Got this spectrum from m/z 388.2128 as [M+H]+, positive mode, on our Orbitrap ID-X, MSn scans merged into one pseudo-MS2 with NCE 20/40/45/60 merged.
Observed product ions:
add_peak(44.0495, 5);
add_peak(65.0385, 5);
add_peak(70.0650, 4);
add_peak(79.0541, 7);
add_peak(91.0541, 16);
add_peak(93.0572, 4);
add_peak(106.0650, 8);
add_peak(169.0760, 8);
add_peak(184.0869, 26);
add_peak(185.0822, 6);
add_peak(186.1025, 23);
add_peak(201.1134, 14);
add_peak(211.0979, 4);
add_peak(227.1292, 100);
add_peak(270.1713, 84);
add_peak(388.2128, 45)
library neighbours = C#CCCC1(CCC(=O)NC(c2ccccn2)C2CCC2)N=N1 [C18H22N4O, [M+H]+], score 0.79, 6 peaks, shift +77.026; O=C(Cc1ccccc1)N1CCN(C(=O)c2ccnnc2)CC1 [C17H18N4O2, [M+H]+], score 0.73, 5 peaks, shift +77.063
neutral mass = 387.2059
formula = C23H25N5O
smiles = Cc1ccc(Nc2ccc(N3CCN(C(=O)Cc4ccccc4)CC3)nn2)cc1
